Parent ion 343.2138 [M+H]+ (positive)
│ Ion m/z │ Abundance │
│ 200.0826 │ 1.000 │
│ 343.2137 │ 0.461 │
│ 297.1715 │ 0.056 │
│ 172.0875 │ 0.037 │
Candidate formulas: C19H26N4O2 (+2.8 ppm), C9H24F2N10O2 (+3.9 ppm), C16H30ClF3N2 (+4.6 ppm), C14H24F2N8 (-7.8 ppm); 33 CHNOPSFCl formulas within 10 ppm
Identify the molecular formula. C19H26N4O2
What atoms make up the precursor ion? C19H27N4O2+
Translate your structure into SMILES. CCOCC1CCCN(C(=O)c2cccc(Nc3cnn(C)c3)c2)C1
What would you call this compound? N-{3-[3-(ethoxymethyl)piperidine-1-carbonyl]phenyl}-1-methyl-1H-pyrazol-4-amine
Instrument: Bruker timsTOF Pro 2
Collision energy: 20 eV
CCS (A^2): 184.9
